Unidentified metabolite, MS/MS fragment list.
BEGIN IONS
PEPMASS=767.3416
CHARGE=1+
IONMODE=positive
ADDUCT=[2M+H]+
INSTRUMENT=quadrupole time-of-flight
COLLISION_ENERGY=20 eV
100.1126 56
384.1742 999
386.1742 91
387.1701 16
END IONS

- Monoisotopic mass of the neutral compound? 383.1667
- Parent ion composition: C42H51N6O4S2+
- Label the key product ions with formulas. 384.1742 C21H26N3O2S+; 100.1126 C6H14N+
- Which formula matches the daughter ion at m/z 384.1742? C21H26N3O2S+
- What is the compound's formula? C21H25N3O2S
- Rings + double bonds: 11
- Contained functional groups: amide, pyridine, pyrrolidine, thiophene
- Name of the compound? N-[3-(3-ethylpyrrolidine-1-carbonyl)-4,5,6,7-tetrahydro-1-benzothiophen-2-yl]pyridine-3-carboxamide
- Proposed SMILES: c1cncc(C(=O)Nc2sc3c(c2C(=O)N2CCC(CC)C2)CCCC3)c1
